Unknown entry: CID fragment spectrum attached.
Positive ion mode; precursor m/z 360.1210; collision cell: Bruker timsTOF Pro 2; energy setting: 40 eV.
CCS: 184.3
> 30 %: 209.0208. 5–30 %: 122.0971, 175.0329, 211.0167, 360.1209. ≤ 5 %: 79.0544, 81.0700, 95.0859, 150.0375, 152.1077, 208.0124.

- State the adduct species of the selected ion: [M+H]+
- Precursor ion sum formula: C18H22N3OS2+
- What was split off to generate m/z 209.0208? C9H13NO
- From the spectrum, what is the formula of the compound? C18H21N3OS2
- Propose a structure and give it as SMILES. N#CC1(CCCSc2ncnc3sc4c(c23)CCC4)CCOCC1
